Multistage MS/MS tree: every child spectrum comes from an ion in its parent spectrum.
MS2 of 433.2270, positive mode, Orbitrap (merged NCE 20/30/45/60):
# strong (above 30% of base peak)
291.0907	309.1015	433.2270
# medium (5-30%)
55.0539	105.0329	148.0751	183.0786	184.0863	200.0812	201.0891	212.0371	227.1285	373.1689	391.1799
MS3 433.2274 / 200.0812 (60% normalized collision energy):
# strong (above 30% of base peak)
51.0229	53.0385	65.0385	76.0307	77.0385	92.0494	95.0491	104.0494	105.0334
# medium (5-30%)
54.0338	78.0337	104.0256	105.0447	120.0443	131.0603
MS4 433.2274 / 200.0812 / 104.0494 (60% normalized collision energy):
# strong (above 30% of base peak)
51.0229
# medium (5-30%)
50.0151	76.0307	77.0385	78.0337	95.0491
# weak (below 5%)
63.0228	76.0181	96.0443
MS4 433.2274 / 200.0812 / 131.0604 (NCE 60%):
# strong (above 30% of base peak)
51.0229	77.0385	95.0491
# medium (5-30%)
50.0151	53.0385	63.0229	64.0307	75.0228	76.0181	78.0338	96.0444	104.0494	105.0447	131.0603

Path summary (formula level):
C22H33N4O3S+, minus C11H23NO2S gives C11H10N3O+, minus C4H4N2O gives C7H6N+
ADDUCT: [M+H]+
FORMULA: C22H32N4O3S
SMILES: CCN(C1CCCCC1)S(=O)(=O)c1ccc(C(=O)Nc2cc(C)nn2C(C)C)cc1
